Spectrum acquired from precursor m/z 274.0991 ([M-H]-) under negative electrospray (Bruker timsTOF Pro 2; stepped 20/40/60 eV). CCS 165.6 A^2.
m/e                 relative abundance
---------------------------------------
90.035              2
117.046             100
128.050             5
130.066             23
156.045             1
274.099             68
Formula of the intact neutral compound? C17H13N3O. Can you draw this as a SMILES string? N#Cc1ccc(NC(=O)Cc2c[nH]c3ccccc23)cc1.
